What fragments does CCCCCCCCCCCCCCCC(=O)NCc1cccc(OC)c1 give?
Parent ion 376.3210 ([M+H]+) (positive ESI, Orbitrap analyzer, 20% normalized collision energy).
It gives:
121.064; 41 / 138.091; 3 / 239.236; 3 / 376.321; 100
